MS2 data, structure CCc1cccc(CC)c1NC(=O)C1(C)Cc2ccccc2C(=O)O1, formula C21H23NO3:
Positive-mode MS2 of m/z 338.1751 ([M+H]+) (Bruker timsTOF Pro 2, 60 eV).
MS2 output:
| m/z (Th) | Intensity | Ion |
| ----- | ----- | ----- |
| 145.0655 | 32 | C10H9O+ |
| 143.0497 | 35 | C10H7O+ |
| 120.0810 | 26 | C8H10N+ |
| 119.0735 | 25 | C8H9N+ |
| 117.0703 | 32 | C9H9+ |
| 115.0546 | 100 | C9H7+ |
| 105.0702 | 30 | C8H9+ |
| 91.0544 | 39 | C7H7+ |
